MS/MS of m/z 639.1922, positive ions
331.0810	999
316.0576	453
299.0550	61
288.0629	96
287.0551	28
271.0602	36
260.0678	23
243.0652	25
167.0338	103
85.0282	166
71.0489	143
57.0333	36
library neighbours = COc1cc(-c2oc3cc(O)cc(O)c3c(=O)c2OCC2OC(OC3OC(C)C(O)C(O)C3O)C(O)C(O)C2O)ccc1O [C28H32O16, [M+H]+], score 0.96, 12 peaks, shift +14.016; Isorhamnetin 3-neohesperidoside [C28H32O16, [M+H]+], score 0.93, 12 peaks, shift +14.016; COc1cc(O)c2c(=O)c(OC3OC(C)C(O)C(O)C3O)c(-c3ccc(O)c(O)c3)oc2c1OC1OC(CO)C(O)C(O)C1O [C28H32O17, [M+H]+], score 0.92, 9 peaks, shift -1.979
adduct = [M+H]+
neutral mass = 638.1847
candidate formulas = C25H45Cl2O10PS (+0.2 ppm), C29H34O16 (+0.4 ppm), C34H33ClF6OS (+0.7 ppm), C37H26F4N2O4 (+3.2 ppm), C41H29F2O3P (+4.2 ppm); 546 CHNOPSFCl formulas within 5 ppm
formula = C29H34O16
fragments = 331.0810 C17H15O7+; 316.0576 C16H12O7+; 299.0550 C16H11O6+; 288.0629 C15H12O6+; 271.0602 C15H11O5+; 167.0338 C8H7O4+; 85.0282 C4H5O2+; 71.0489 C4H7O+
class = Phenylpropanoids and polyketides > Flavonoids
np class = Shikimates and Phenylpropanoids / Flavonoids / Flavonols
name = Ombuoside
smiles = COc1cc(O)c2c(=O)c(OC3OC(COC4OC(C)C(O)C(O)C4O)C(O)C(O)C3O)c(-c3ccc(OC)c(O)c3)oc2c1
instrument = Orbitrap ID-X
collision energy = NCE 60
